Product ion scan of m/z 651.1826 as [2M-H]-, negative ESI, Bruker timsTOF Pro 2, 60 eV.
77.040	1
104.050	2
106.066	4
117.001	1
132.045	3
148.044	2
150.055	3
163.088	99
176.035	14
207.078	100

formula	C14H18N2O5S
fragments	207.078 C10H11N2O3-; 163.088 C9H11N2O-; 106.066 C7H8N-
name	3-({[(1,1-dioxo-1lambda6-thiolan-3-yl)(methyl)carbamoyl]amino}methyl)benzoic acid
smiles	CN(C(=O)NCc1cccc(C(=O)O)c1)C1CCS(=O)(=O)C1
